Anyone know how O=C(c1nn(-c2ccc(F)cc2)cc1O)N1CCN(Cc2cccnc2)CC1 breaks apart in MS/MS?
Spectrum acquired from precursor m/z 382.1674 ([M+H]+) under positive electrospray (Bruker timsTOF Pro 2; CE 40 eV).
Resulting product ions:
	205.042  100.0
	94.066  73.5
	178.135  41.6
	92.050  18.2
	85.077  9.4
	289.110  8.2
	274.099  6.0
	122.040  5.5
	339.126  3.1
	248.083  3.1
	135.093  3.1
	247.076  2.9
CCS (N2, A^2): 189.1
